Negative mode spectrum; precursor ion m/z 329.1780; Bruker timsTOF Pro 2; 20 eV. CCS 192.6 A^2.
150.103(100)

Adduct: [M-H]-
Candidate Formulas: C18H23FN4O (-0.9 ppm), C18H26N4S (-7.7 ppm), C10H24F2N6O4 (+7.8 ppm); 32 CHNOPSFCl formulas within 10 ppm
Formula: C18H23FN4O
Fragments: 150.103 C8H12N3-
Groups: urea, benzene ring, piperidine, imidazole, aryl fluoride
Smiles: Cc1ccc(C(C)NC(=O)N2CCC(c3c[nH]cn3)CC2)cc1F
